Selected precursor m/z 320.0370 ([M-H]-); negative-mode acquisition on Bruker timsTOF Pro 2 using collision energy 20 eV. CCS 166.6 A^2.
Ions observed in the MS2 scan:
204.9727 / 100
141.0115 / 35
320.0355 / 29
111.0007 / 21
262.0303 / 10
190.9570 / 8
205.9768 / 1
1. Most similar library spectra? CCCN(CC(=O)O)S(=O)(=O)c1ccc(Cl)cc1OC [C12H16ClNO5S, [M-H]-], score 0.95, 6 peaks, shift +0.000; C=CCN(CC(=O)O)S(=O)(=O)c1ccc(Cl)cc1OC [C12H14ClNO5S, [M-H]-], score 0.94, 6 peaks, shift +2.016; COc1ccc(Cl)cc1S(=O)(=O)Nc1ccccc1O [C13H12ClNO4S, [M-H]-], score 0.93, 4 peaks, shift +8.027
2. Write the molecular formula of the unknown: C12H16ClNO5S
3. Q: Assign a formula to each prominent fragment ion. 262.0303 C10H13ClNO3S-; 204.9727 C7H6ClO3S-; 190.9570 C6H4ClO3S-; 141.0115 C7H6ClO-; 111.0007 C6H4Cl-
4. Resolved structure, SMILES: CCCN(CC(=O)O)S(=O)(=O)c1cc(Cl)ccc1OC
